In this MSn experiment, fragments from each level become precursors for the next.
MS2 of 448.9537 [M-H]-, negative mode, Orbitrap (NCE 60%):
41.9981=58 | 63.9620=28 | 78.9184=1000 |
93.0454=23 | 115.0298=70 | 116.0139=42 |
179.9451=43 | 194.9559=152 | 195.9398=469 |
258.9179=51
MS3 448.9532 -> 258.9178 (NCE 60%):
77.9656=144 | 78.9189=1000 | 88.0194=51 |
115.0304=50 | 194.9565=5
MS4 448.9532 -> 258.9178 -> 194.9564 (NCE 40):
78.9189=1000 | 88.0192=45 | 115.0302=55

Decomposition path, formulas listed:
C14H9BrF3N4O3S- -(C7H5F3N2O)-> C7H4BrN2O2S-
1. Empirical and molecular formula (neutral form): C14H10BrF3N4O3S
2. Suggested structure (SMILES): FC(F)(F)Cn1ccc(CC(=O)NS(=O)(=O)c2cc(Br)cc(C#N)c2)n1
